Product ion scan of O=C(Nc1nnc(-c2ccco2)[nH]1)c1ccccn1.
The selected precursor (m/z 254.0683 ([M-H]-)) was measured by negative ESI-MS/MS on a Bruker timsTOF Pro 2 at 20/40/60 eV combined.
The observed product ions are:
BEGIN PEAKS
146.0361[8%]
147.0304[13%]
175.0249[100%]
254.0681[78%]
END PEAKS
Ion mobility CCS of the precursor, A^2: 158.8
